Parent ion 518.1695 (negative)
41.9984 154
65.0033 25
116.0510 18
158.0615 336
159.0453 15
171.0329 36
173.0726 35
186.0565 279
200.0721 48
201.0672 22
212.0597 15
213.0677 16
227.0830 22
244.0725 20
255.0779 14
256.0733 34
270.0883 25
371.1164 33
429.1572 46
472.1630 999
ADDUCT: [M+HCOO]-
NEUTRAL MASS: 473.1699
FORMULA: C25H23N5O5
NEUTRAL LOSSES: CH2O2 (formic acid from the adduct) to 472.1630
SMILES: Cc1cc(-c2cc(C(=O)NCc3cccc(C4(C)NC(=O)NC4=O)c3)c3c(C)noc3n2)c(C)o1
INSTRUMENT: Orbitrap ID-X
COLLISION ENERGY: merged NCE 15/20/60
